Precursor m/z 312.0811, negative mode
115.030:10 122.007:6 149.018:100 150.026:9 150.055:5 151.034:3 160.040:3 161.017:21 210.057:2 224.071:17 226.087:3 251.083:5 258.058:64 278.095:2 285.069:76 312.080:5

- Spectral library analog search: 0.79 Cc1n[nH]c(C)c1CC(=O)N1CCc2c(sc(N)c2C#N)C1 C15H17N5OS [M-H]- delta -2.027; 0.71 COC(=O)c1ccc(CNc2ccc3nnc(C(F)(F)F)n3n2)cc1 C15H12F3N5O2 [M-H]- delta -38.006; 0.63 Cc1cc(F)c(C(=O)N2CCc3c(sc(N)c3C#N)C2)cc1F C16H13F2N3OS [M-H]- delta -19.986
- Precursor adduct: [M-H]-
- Molecule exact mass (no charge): 313.0885
- Possible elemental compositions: C16H15N3O2S (-0.4 ppm), C13H19ClF3NS (+1.6 ppm), C12H15N3O7 (-8.4 ppm); 52 CHNOPSFCl formulas within 10 ppm
- Deduce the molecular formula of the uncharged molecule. C16H15N3O2S
- List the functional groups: amide, phenol, nitrile, benzene ring, thiophene
- Best-matching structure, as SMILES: Cc1ccc(C(=O)N2CCc3c(sc(N)c3C#N)C2)cc1O
- Proper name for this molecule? 2-amino-6-(3-hydroxy-4-methylbenzoyl)-4H,5H,6H,7H-thieno[2,3-c]pyridine-3-carbonitrile
- Instrument: Bruker timsTOF Pro 2
- Which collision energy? stepped 20/40/60 eV
- CCS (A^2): 190.4
